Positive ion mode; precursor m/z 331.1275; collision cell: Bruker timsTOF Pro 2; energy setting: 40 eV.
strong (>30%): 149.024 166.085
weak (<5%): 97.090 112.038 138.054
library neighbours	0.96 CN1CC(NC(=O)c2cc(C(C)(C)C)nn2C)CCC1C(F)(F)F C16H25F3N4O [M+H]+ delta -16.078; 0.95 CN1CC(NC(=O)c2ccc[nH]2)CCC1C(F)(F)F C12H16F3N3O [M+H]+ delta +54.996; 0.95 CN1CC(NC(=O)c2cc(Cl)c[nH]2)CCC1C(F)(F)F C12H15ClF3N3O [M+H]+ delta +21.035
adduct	[M+H]+
candidate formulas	C17H21ClF2O2 (+1.2 ppm), C15H17F3N2O3 (+3.3 ppm), C13H22N4O2S2 (+5.5 ppm), C10H16ClFN10 (-9.0 ppm); 66 CHNOPSFCl formulas within 10 ppm
formula	C15H17F3N2O3
fragments	166.085 C7H11F3N+; 149.024 C8H5O3+; 138.054 C5H7F3N+
smiles	FC(F)(F)C1CCC(NC(=O)c2cccc3c2OCO3)CN1C
